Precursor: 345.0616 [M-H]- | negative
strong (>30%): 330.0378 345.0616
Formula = C17H14O8
Precursor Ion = C17H13O8-
Class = Flavonoids
Np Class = Shikimates and Phenylpropanoids > Flavonoids > Flavones
Groups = phenol, methoxy, benzene ring
Smiles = COc1c(O)ccc(O)c1-c1cc(=O)c2c(O)cc(O)c(OC)c2o1
Name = Ganhuangenin
Reported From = Scutellaria baicalensis, Scutellaria viscidula, Scutellaria lateriflora
Instrument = Orbitrap ID-X
Collision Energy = 20% (normalized)
